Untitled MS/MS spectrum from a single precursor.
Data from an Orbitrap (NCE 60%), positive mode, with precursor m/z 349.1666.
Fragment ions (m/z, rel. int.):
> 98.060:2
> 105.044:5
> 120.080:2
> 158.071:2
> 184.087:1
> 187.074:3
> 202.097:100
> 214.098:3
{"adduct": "[M+H]+", "formula": "C20H20N4O2", "smiles": "c1cnccc1-c1nc(CC)cc(=O)n1CC(=O)Nc1ccccc1C"}
